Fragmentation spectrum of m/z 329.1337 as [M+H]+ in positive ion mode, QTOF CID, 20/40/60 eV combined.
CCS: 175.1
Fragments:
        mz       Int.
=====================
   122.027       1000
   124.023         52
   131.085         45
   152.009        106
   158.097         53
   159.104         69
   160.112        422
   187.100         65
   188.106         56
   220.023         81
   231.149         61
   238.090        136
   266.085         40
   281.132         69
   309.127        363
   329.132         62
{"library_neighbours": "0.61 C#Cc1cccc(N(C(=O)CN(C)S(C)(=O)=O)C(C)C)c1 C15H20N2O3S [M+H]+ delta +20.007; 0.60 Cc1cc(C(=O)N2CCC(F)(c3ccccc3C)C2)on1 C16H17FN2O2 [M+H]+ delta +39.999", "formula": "C15H21FN2O3S", "neutral_losses": "FH (hydrogen fluoride) to 309.127", "groups": "amide; sulfonamide; benzene ring; pyrrolidine", "smiles": "Cc1ccccc1C1(F)CCN(C(=O)CN(C)S(C)(=O)=O)C1"}
